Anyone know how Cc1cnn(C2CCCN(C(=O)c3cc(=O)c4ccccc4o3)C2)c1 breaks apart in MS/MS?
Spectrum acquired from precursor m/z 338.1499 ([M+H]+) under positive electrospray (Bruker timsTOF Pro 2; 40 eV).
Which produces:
89.039	40
101.039	15	C8H5+
117.034	12	C8H5O+
121.029	29
131.050	24	C9H7O+
136.076	14
145.029	19	C9H5O2+
147.045	12	C9H7O2+
159.044	50
162.055	11	C9H8NO2+
173.024	22	C10H5O3+
200.072	11	C12H10NO2+
200.107	12	C13H14NO+
202.051	15	C11H8NO3+
228.102	100	C14H14NO2+
256.097	62	C15H14NO3+
